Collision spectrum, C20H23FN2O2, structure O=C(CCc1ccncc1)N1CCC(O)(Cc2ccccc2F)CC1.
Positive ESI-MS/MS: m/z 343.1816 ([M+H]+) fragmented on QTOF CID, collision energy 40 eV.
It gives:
106.066 100
192.118 25
134.060 18
150.072 9
94.066 6
325.172 5
153.011 5
163.092 3
109.045 2
Collision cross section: 188.9
